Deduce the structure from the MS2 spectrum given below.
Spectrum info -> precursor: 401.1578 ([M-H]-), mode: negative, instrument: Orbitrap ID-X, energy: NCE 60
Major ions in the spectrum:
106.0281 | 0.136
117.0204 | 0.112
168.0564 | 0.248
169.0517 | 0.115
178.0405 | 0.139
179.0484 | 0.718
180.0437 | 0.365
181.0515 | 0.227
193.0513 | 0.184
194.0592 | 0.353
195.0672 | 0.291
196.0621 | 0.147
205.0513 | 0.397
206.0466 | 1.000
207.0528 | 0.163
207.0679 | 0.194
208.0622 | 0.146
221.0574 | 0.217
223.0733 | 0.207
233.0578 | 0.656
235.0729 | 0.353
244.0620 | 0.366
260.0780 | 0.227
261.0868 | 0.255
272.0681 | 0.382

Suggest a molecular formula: C19H18N10O. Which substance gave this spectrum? GCN2-IN-1. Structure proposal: c12cnc(Nc3cnn(C4CCOCC4)c3)nc1n(-c1ccc3cn[nH]c3c1)nn2.
